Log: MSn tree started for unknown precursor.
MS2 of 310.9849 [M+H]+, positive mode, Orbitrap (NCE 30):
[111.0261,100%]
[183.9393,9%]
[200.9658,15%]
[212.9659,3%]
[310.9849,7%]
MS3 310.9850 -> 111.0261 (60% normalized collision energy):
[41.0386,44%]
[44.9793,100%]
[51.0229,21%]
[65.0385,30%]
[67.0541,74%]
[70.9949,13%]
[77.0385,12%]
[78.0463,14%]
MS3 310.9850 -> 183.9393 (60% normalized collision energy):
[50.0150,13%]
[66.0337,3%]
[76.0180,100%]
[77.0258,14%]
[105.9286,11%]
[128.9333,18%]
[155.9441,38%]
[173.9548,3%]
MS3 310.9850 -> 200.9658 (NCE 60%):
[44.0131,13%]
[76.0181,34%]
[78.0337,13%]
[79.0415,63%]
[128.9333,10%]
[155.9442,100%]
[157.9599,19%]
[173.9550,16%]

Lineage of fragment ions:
C12H12BrN2OS+ -(C6H5BrN2O)-> C6H7S+
C12H12BrN2OS+ -(C6H9NS)-> C6H3BrNO+
C12H12BrN2OS+ -(C6H6S)-> C6H6BrN2O+
formula	C12H11BrN2OS
smiles	N(CCc1cccs1)C(=O)c1cncc(Br)c1
